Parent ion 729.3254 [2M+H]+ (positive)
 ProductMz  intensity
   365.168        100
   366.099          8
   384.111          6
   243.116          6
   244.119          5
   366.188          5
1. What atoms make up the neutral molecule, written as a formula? C22H21FN2O2
2. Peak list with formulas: 244.119 C14H16N2O2+
3. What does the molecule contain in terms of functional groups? amide; benzene ring; pyridine; aryl fluoride
4. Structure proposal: CC(c1ccccc1F)N(C(=O)c1cc2ccccc2c(=O)n1C)C1CC1
5. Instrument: Bruker timsTOF Pro 2
6. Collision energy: stepped 20/40/60 eV
7. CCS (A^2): 248.3
